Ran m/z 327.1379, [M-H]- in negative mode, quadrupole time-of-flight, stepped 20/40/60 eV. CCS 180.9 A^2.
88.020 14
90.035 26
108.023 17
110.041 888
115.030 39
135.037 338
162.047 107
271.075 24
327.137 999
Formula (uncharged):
C16H17FN6O
Identify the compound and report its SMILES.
CC(C)(C)n1ccc(NC(=O)c2cnn(-c3ccc(F)cc3)n2)n1
